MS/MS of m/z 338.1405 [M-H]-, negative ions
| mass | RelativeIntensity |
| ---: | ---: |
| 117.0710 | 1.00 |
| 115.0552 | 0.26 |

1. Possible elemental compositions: C20H21NO4 (+2.1 ppm), C12H22F5NO4 (+2.6 ppm), C12H25N3O6S (+4.0 ppm), C14H23F2NO6 (-4.6 ppm); 46 CHNOPSFCl formulas within 10 ppm
2. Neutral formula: C20H21NO4
3. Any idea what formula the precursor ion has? C20H20NO4-
4. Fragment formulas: 117.0710 C9H9-; 115.0552 C9H7-
5. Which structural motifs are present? carboxylic acid; amide; benzene ring; pyrrolidine
6. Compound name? (3S,4R)-1-[2-(benzyloxy)acetyl]-4-phenylpyrrolidine-3-carboxylic acid
7. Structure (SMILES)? O=C(O)C1CN(C(=O)COCc2ccccc2)CC1c1ccccc1
8. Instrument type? Bruker timsTOF Pro 2
9. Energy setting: 60 eV
10. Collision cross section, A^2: 187.1
